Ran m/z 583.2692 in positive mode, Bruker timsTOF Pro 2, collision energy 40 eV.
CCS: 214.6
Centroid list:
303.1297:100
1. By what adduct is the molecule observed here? [2M+Na]+
2. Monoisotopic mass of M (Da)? 280.1399
3. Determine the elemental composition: C12H19F3N2O2
